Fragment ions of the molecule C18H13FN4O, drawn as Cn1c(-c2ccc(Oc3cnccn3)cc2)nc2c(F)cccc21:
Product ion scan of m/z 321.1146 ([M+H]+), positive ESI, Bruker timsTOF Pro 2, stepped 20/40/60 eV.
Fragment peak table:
Big peaks:
293.1202 321.1153
Mid-size peaks:
124.0561 211.0668 224.0748 225.0825 226.0894 251.0856 266.1091 278.0960
Small peaks:
213.0826 223.0668
Ion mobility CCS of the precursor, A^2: 177.1
